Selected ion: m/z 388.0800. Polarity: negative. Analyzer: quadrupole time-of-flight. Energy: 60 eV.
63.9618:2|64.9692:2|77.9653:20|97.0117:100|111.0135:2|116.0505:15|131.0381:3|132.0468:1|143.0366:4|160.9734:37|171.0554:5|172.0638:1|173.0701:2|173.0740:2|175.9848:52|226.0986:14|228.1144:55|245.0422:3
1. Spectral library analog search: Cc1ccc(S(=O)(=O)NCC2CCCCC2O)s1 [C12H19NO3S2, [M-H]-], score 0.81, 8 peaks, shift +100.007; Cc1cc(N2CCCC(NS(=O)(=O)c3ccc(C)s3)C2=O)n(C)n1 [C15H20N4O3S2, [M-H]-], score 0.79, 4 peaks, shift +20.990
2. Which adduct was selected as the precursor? [M-H]-
3. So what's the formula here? C18H19N3O3S2
4. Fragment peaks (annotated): 228.1144 C13H14N3O-, 175.9848 C5H6NO2S2-, 160.9734 C5H5O2S2-, 97.0117 C5H5S-, 77.9653 NO2S-
5. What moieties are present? amide; sulfonamide; benzene ring; indole; piperazine; thiophene
6. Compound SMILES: Cc1ccc(S(=O)(=O)N2CCN(C(=O)c3c[nH]c4ccccc34)CC2)s1
